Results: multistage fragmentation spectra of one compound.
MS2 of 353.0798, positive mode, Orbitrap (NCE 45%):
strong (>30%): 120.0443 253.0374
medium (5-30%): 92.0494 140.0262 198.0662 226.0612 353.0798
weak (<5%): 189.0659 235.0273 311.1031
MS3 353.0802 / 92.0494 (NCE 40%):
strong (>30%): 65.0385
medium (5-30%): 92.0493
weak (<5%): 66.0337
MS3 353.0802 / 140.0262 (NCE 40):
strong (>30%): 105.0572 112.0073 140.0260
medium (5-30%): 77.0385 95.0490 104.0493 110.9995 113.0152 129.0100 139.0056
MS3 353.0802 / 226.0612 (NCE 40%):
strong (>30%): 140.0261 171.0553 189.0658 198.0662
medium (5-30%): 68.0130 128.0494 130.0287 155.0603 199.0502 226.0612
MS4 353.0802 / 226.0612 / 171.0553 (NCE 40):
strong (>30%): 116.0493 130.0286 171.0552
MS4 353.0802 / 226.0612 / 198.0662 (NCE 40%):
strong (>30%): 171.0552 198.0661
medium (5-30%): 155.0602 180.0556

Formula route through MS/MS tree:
C18H14ClN4O2+, minus C12H8ClN3O2 gives C6H6N+
C18H14ClN4O2+, minus C11H7N3O2 gives C7H7ClN+
C18H14ClN4O2+, minus C6H6ClN gives C12H8N3O2+, minus C2HNO gives C10H7N2O+
C18H14ClN4O2+, minus C6H6ClN gives C12H8N3O2+, minus CO gives C11H8N3O+
adduct: [M+H]+
formula: C18H13ClN4O2
smiles: NC1=C(c2nc(=O)c3ccccc3[nH]2)C(=O)CN1c1ccc(Cl)cc1
